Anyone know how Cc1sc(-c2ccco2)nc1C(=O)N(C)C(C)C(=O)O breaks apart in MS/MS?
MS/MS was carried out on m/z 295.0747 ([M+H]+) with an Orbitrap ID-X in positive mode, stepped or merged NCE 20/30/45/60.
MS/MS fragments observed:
strong (>30%): 295.0749 [C13H15N2O4S+]
medium (5-30%): 58.0650 [C3H8N+] 70.9948 110.9898 [C5H3OS+] 138.0372 [C7H8NS+] 164.0166 [C8H6NOS+] 166.0323 [C8H8NOS+] 192.0114 [C9H6NO2S+]
